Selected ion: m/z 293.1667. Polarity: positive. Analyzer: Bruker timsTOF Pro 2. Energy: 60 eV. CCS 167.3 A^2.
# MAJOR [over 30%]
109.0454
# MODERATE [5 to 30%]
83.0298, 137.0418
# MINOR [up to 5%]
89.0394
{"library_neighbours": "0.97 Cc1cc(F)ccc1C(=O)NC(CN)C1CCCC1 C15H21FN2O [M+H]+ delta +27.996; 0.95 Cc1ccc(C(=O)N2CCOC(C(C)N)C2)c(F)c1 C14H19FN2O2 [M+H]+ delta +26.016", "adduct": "[M+H]+", "formula": "C16H21FN2O2", "precursor_ion": "C16H22FN2O2+", "rdbe": "7", "smiles": "Cc1ccc(C(=O)N2CCCC(CC(N)=O)CC2)cc1F"}
